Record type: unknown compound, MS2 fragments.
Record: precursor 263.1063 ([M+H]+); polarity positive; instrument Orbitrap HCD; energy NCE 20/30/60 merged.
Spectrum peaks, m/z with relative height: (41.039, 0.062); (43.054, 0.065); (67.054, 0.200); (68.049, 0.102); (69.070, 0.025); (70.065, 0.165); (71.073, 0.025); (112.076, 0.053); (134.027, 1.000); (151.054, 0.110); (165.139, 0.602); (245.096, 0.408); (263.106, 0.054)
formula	C10H18N2O4S
smiles	OC(=O)C1CCC(NS(=O)(=O)N2CCCC2)C1
